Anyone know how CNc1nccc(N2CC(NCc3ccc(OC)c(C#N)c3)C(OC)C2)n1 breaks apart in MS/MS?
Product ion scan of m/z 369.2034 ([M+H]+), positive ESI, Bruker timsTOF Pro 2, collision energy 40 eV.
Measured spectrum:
91.0548: 7.3 <C7H7+>
109.0639: 2.4 <C7H9O+>
119.0497: 4.4 <C8H7O+>
120.0563: 2.2 <C6H6N3+>
125.0827: 3.1 <C5H9N4+>
137.0829: 10.4 <C6H9N4+>
138.0905: 3.4 <C8H12NO+>
146.0609: 100.0 <C9H8NO+>
148.0750: 14.9 <C9H10NO+>
149.0828: 7.7 <C7H9N4+>
165.1013: 7.1
175.0987: 9.1 <C9H11N4+>
177.1143: 7.8 <C9H13N4+>
190.1095: 3.0 <C9H12N5+>
207.1252: 5.1 <C10H15N4O+>
369.2040: 15.6 <C19H25N6O2+>
CCS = 182.6
